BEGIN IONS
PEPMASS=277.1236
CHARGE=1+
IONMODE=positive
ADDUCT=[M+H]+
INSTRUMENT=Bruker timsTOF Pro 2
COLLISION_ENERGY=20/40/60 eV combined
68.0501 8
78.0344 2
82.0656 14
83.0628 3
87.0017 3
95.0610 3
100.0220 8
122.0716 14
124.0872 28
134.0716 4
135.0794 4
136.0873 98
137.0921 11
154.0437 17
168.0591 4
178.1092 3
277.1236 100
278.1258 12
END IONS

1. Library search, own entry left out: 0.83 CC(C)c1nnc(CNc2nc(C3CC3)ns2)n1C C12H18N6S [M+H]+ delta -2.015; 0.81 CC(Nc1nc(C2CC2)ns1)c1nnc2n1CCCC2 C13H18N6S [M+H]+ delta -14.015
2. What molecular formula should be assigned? C12H16N6S
3. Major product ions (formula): 154.0437 C6H8N3S+, 136.0873 C7H10N3+, 135.0794 C7H9N3+, 134.0716 C7H8N3+, 124.0872 C6H10N3+, 122.0716 C6H8N3+
4. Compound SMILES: Cn1c(CNc2nc(C3CC3)ns2)nnc1C1CC1
